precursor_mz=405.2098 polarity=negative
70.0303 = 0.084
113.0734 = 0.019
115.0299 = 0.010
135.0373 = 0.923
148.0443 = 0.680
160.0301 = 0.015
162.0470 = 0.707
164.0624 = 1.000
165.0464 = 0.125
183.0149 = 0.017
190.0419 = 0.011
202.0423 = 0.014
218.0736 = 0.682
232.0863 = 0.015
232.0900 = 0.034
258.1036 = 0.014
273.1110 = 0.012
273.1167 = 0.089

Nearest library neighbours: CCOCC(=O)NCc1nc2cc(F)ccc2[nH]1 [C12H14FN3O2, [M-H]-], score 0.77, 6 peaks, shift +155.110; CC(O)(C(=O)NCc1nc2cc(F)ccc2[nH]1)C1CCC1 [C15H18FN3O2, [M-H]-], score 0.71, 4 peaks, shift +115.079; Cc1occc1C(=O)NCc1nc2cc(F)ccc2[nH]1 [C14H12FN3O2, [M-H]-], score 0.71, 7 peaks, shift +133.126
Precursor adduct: [M-H]-
Candidate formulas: C24H27FN4O (+0.5 ppm), C18H32ClF5N2 (-0.8 ppm), C16H28F6N4O (+0.9 ppm), C20H35FO5S (-4.5 ppm), C12H33ClFN8O2P (+8.4 ppm); 80 CHNOPSFCl formulas within 10 ppm
What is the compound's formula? C24H27FN4O
State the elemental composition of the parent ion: C24H26FN4O-
What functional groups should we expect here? amide; tertiary amine; benzene ring; pyrrolidine; imidazole; aryl fluoride
Suggested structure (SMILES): O=C(NCc1nc2cc(F)ccc2[nH]1)C1CCN(CC2CCCc3ccccc32)C1
Which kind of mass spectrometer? Bruker timsTOF Pro 2
Collision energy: 60 eV
Collision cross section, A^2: 202.7
